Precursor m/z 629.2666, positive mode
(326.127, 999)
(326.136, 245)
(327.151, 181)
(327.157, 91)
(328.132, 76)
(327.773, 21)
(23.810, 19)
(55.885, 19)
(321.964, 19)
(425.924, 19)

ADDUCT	[2M+Na]+
FORMULA	C16H18FN3O2
RDBE	9
INSTRUMENT	Bruker timsTOF Pro 2
COLLISION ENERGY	40 eV
CCS	235.2
